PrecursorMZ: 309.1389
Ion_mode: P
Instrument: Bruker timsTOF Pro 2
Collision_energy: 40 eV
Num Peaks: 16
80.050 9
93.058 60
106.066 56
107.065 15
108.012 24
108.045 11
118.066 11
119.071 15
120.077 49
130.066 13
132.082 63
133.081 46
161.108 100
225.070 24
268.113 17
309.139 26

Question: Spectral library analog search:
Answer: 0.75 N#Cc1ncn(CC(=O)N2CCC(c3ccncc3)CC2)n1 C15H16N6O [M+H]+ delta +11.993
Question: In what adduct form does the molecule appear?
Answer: [M+H]+
Question: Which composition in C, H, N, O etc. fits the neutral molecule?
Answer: C14H20N4O2S
Question: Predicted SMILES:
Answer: CN(CCC#N)S(=O)(=O)N1CCC(Cc2ccncc2)C1
